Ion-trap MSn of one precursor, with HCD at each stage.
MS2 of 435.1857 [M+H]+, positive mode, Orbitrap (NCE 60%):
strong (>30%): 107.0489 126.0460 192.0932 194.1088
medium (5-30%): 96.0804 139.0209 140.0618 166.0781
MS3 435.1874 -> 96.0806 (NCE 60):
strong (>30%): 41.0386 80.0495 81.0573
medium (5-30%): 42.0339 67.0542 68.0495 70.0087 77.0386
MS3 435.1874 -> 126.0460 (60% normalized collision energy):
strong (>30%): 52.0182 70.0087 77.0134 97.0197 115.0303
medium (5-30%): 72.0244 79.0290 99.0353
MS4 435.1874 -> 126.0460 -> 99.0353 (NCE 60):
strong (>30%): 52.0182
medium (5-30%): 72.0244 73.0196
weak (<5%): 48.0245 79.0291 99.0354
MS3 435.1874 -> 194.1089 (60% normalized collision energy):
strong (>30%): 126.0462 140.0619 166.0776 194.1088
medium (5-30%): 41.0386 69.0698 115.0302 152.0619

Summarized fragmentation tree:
C21H28FN4O3S+ -(C15H18FN3O3S)-> C6H10N+
C21H28FN4O3S+ -(C16H23NO3S)-> C5H5FN3+ -(CHN)-> C4H4FN2+
C21H28FN4O3S+ -(C11H15NO3S)-> C10H13FN3+
Formula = C21H27FN4O3S
Smiles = CC(C)S(=O)(=O)c1ccc(CC(=O)NCC2CCN(c3ncc(F)cn3)CC2)cc1
